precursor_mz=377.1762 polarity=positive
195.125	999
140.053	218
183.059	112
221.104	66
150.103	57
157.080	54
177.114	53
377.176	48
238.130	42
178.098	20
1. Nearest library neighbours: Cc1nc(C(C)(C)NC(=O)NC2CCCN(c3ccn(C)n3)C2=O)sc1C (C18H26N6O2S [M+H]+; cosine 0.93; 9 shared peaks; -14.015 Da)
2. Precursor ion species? [M+H]+
3. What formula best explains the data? C17H24N6O2S
4. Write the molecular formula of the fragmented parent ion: C17H25N6O2S+
5. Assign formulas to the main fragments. 238.130 C10H16N5O2+, 221.104 C10H13N4O2+, 195.125 C9H15N4O+, 183.059 C8H11N2OS+, 177.114 C9H13N4+, 157.080 C7H13N2S+, 150.103 C8H12N3+, 140.053 C7H10NS+
6. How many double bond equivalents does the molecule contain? 9
7. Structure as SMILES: Cc1csc(C(C)(C)NC(=O)NC2CCCN(c3ccn(C)n3)C2=O)n1
8. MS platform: Bruker timsTOF Pro 2
9. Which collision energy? 20 eV
10. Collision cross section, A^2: 189.9
